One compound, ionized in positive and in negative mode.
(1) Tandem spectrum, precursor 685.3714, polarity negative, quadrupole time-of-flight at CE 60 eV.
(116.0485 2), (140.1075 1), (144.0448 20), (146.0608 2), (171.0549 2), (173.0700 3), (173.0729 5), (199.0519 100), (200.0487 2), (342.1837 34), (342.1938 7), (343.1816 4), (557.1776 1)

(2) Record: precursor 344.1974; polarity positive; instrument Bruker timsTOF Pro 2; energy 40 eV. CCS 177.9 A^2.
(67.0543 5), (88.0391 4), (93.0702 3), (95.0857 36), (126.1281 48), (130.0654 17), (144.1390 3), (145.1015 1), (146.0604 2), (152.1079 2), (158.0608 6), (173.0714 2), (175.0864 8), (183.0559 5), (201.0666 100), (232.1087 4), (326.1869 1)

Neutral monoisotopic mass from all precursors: 343.1893 from 685.3714 as [2M-H]-, 343.1901 from 344.1974 as [M+H]+.
formula	C19H25N3O3
fragments	from the [M+H]+ precursor, 201.0666 C11H9N2O2+; 175.0864 C10H11N2O+; 130.0654 C9H8N+; 126.1281 C8H16N+; 95.0857 C7H11+
smiles	CN(CC1CCCCC1O)C(=O)NCc1cc(=O)[nH]c2ccccc12
name	3-[(2-hydroxycyclohexyl)methyl]-3-methyl-1-[(2-oxo-1,2-dihydroquinolin-4-yl)methyl]urea
